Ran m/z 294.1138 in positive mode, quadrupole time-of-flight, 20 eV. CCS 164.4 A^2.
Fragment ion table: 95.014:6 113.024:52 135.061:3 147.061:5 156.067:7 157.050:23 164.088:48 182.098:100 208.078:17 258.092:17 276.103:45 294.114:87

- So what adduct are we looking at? [M+H]+
- Which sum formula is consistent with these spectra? C15H16FNO4
- Structure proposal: O=C(O)C1(C(=O)N2CCOC(c3ccc(F)cc3)C2)CC1
